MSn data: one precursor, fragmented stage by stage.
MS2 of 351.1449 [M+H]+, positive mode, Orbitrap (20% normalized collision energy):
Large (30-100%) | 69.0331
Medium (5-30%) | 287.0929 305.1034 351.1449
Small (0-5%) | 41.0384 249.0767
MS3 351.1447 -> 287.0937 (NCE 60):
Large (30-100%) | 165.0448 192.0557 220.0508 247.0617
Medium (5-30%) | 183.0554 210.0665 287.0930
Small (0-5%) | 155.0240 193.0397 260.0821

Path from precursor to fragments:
C19H19N4O3+ -(C2H8O2)-> C17H11N4O+
1. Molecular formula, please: C19H18N4O3
2. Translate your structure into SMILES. C=C(C)C(=O)Nc1cccc(-c2ncnc3[nH]cc(C(=O)OCC)c23)c1
3. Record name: JAK3-IN-6
